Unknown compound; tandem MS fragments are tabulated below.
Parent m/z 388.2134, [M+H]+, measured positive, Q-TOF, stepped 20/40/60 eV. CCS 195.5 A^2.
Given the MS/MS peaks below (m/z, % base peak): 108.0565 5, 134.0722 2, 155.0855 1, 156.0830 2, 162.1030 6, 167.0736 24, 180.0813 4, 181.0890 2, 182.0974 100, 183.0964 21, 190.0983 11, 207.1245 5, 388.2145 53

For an [M+H]+ ion, the uncharged species has mass 388.2134 - 1.0073 = 387.2061 Da.
Within 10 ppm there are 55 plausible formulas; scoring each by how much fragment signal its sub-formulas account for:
C23H25N5O +0.6 ppm, 85%
C20H26FN5O2 -2.4 ppm, 85%
C21H30N3O2P -3.7 ppm, 82%
C22H30ClN3O -4.2 ppm, 82%
Fragment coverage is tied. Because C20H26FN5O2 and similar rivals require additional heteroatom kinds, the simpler C23H25N5O is chosen (+0.6 ppm; RDBE 14).
Main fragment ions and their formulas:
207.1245 C10H15N4O+, loss of C13H11N
190.0983 C10H12N3O+, loss of C13H14N2
182.0974 C13H12N+, loss of C10H14N4O
180.0813 C13H10N+, loss of C10H16N4O
167.0736 C12H9N+, loss of C11H17N4O
162.1030 C9H12N3+, loss of C14H14N2O
108.0565 C5H6N3+, loss of C18H20N2O
Fragment-to-structure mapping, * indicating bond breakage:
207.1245 *NC(=O)C1CCN(c2cnccn2)CC1
190.0983 *C(=O)C1CCN(c2cnccn2)CC1
182.0974 *C(C)c1ccc(-c2ccncc2)cc1
180.0813 *C(C)c1ccc(-c2ccncc2)cc1
Which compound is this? 1-(pyrazin-2-yl)-N-{1-[4-(pyridin-4-yl)phenyl]ethyl}piperidine-4-carboxamide, C23H25N5O, SMILES CC(NC(=O)C1CCN(c2cnccn2)CC1)c1ccc(-c2ccncc2)cc1.
